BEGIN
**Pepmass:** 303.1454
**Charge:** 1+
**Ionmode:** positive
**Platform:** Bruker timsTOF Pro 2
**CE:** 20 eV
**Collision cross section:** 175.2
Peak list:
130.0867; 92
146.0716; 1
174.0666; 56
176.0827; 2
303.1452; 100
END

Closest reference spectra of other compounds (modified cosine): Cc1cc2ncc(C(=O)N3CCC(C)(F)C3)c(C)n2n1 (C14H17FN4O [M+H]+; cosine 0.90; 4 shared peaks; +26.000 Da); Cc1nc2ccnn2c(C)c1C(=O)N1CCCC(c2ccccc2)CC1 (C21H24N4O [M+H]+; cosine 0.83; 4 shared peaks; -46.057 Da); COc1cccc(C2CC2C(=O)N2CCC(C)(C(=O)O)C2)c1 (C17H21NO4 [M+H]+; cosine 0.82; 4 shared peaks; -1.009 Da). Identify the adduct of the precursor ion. [M+H]+. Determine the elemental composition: C15H18N4O3. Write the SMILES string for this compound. COC(=O)C1(C)CN(C(=O)c2cnc3cc(C)nn3c2C)C1. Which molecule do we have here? methyl 1-{2,7-dimethylpyrazolo[1,5-a]pyrimidine-6-carbonyl}-3-methylazetidine-3-carboxylate.
